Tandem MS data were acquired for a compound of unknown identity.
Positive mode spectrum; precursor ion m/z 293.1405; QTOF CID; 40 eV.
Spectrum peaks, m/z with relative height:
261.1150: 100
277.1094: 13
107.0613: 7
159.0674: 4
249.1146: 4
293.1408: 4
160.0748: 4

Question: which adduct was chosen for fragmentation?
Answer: [M+H]+
Question: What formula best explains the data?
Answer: C17H16N4O
Question: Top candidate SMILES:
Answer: COc1ccccc1C=Cc1nccc(-c2cnn(C)c2)n1
